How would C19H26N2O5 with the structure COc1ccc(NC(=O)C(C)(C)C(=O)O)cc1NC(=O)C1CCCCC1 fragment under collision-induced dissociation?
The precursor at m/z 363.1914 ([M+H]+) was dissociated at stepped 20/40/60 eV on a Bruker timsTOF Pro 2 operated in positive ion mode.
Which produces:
m/z	intensity (%)	label
83.0856	100	C6H11+
111.0809	8	C7H11O+
124.0635	17
137.0710	10	C7H9N2O+
139.0872	53	C7H11N2O+
175.0865	5	C10H11N2O+
192.0895	7	C10H12N2O2+
193.0966	6	C10H13N2O2+
209.1286	14	C11H17N2O2+
220.0839	6	C11H12N2O3+
235.1082	58	C12H15N2O3+
247.1447	6	C14H19N2O2+
249.1606	77	C14H21N2O2+
253.1191	97	C12H17N2O4+
301.1911	12	C18H25N2O2+
363.1917	32	C19H27N2O5+
